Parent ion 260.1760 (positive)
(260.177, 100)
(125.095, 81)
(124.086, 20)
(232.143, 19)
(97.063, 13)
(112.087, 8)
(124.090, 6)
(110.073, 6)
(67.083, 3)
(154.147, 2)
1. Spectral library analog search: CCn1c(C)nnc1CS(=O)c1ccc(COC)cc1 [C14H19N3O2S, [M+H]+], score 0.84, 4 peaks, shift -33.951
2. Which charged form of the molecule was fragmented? [M+H]+
3. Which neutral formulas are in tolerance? C15H21N3O (+1.0 ppm), C12H22FN3O2 (-3.4 ppm), C13H26NO2P (-5.4 ppm), C10H21F4N3 (+6.0 ppm), C14H26ClNO (-6.1 ppm); 6 CHNOPSFCl formulas within 10 ppm
4. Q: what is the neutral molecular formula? C15H21N3O
5. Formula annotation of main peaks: 232.143 C13H18N3O+, 124.086 C6H10N3+, 112.087 C5H10N3+, 110.073 C5H8N3+
6. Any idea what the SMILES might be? c1(C)ccc(CC)c(OCc2nnc(C)n2CC)c1
7. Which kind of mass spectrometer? Bruker timsTOF Pro 2
8. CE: 20 eV
9. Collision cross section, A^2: 239.1
